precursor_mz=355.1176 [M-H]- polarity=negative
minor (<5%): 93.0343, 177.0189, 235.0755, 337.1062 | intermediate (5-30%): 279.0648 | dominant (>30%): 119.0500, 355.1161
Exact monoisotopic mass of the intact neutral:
356.1260
Formulas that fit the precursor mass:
C21H21FO2S (+0.7 ppm), C12H24N2O8S (-1.3 ppm), C13H25FN2O4S2 (+2.5 ppm), C20H20O6 (-3.1 ppm), C11H22F2N6OS2 (-4.4 ppm); 45 CHNOPSFCl formulas within 5 ppm
From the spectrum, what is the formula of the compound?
C20H20O6
Major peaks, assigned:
279.0648 C17H11O4-; 119.0500 C8H7O-
Unsaturation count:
11
Structure, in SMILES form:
CC(C)(O)C1Oc2cc3c(cc2C1O)C(=O)CC(c1ccc(O)cc1)O3
Instrument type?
Orbitrap ID-X
CE:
NCE 20/30/60 merged
